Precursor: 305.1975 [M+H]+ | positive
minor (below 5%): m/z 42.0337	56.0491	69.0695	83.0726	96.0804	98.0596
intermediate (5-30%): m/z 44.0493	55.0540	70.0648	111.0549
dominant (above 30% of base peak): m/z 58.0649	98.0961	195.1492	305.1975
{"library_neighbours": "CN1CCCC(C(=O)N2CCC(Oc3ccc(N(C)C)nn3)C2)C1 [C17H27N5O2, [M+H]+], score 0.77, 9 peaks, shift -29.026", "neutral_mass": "304.1899", "formula": "C16H24N4O2", "precursor_ion": "C16H25N4O2+", "fragments": "195.1492 C11H19N2O+; 98.0961 C6H12N+; 70.0648 C4H8N+; 58.0649 C3H8N+; 55.0540 C4H7+", "diagnostic_ions": "70.0648 = pyrrolinium (proline/pyrrolidine immonium)", "groups": "lactam; tertiary amine; piperidine; pyrimidine", "smiles": "Cc1cnc(OC2CCN(CC3CC(=O)N(C)C3)CC2)nc1", "instrument": "Orbitrap ID-X", "collision_energy": "merged NCE 15/20/60"}
